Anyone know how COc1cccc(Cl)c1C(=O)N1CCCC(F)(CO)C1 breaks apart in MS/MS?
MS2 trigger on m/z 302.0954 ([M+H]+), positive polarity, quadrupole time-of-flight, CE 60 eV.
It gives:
mass = { 74.015,75.023,77.039,97.992,111.000,113.015,125.987,138.994,153.982,169.006 };
h = { 3,22,15,4,32,4,100,7,43,40 };
CCS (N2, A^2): 160.1
